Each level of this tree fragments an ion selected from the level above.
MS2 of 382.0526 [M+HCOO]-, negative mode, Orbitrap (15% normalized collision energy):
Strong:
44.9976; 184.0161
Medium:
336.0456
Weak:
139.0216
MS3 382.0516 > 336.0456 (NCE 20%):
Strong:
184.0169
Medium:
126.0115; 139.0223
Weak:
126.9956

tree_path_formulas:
C17H17ClNO5S- -(CH2O2)-> C16H15ClNO3S-
{"formula": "C16H16ClNO3S", "smiles": "CC(=O)c1ccc(CCNC(=O)COc2ccc(Cl)cc2)s1"}
